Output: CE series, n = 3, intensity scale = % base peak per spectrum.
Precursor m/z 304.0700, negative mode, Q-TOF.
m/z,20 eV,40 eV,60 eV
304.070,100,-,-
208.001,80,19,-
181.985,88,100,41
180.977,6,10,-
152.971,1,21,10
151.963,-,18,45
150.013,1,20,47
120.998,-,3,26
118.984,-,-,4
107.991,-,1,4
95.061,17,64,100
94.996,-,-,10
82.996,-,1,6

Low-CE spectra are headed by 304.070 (C13H14N5S2-); high-CE spectra are headed by 95.061 (C5H7N2-).
So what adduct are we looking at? [M-H]-
Major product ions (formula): 208.001 C8H6N3S2-, 181.985 C6H4N3S2-, 180.977 C6H3N3S2-, 150.013 C6H4N3S-, 120.998 C6H3NS-, 95.061 C5H7N2-
Molecular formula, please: C13H15N5S2
Which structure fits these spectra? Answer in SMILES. c1(C)cc(C)nn1CCSc1nnc(-c2cccs2)[nH]1
